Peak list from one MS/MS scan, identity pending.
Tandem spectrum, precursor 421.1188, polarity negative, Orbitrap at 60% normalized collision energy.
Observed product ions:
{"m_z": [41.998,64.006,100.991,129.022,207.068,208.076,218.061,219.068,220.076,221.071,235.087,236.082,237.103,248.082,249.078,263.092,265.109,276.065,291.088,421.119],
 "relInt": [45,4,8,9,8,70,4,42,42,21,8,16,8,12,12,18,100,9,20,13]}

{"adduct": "[M-H]-", "formula": "C21H19ClN6O2", "smiles": "CCn1cc(Cl)c(C(=O)N2CCc3c(nc4cc(-c5ccccc5)[nH]n4c3=O)C2)n1"}
